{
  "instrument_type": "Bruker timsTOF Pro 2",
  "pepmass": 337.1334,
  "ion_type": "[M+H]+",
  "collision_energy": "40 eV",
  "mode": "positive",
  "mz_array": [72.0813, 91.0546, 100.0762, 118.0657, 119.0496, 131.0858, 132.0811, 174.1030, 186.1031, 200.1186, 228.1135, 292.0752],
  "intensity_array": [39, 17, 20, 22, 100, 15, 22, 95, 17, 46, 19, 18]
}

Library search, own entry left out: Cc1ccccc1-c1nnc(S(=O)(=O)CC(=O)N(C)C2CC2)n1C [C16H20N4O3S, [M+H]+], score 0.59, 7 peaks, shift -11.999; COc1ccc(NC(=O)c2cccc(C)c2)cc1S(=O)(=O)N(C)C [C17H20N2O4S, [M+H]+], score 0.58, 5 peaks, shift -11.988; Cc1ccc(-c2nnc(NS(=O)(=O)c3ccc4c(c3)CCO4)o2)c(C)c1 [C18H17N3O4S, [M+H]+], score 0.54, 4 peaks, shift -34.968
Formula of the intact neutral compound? C15H20N4O3S
Which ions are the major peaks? 174.1030 C10H12N3+; 100.0762 C5H10NO+; 72.0813 C4H10N+
SMILES: c1(-c2nnc(S(=O)(=O)C(C)C(=O)N(C)C)n2C)ccccc1C
Compound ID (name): N,N-dimethyl-2-{[4-methyl-5-(2-methylphenyl)-4H-1,2,4-triazol-3-yl]sulfonyl}propanamide
